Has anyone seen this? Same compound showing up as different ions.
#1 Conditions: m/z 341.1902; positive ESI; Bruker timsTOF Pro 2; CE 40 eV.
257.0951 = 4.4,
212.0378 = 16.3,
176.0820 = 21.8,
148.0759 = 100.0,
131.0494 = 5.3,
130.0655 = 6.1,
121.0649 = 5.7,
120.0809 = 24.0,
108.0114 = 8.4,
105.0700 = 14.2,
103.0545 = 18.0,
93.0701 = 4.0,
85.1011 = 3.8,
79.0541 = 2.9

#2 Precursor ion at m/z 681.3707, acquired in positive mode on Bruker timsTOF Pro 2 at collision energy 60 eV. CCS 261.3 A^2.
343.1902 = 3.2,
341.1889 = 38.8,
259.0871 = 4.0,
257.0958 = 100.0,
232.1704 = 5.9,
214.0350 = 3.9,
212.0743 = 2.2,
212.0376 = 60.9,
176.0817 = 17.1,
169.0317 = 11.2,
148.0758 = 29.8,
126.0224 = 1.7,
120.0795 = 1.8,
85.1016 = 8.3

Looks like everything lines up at 340.1829 from 341.1902 as [M+H]+, 340.1817 from 681.3707 as [2M+H]+ neutral.
formula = C17H28N2O3S
fragments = from the [2M+H]+ precursor, 341.1889 C17H29N2O3S+; 257.0958 C11H17N2O3S+; 212.0376 C9H10NO3S+; 169.0317 C8H9O2S+; 148.0758 C9H10NO+
smiles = CC(C(=O)NC(C)C(C)(C)C)c1ccc(S(=O)(=O)N(C)C)cc1
